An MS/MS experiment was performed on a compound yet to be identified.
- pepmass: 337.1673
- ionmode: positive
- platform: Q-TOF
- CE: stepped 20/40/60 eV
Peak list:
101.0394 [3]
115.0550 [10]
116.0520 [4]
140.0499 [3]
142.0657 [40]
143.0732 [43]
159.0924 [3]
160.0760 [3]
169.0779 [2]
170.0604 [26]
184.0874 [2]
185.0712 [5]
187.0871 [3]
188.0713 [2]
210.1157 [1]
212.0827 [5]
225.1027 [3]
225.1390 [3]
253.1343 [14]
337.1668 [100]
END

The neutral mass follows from [M+H]+ as 337.1673 - 1.0073 = 336.1600 Da.
Taking C19H20N4O2 from the 40 candidates at 10 ppm (+4.2 ppm error, RDBE 12).
Sub-formulas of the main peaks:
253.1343 C16H17N2O+, loss of C3H4N2O
225.1027 C14H13N2O+, loss of C5H8N2O
185.0712 C11H9N2O+, loss of C8H12N2O
170.0604 C11H8NO+, loss of C8H13N3O
159.0924 C10H11N2+, loss of C9H10N2O2
143.0732 C10H9N+, loss of C9H12N3O2
142.0657 C10H8N+, loss of C9H13N3O2
Bond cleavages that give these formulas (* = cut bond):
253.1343 *C1CCCCN1C(=O)c1cc(C)nc2ccccc12
225.1027 *CCCN(*)C(=O)c1cc(C)nc2ccccc12
185.0712 *N(*)C(=O)c1cc(C)nc2ccccc12
170.0604 *C(=O)c1cc(C)nc2ccccc12
Conclusion: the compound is c1(C2CCCCN2C(=O)c2cc(C)nc3ccccc23)noc(C)n1, formula C19H20N4O2.
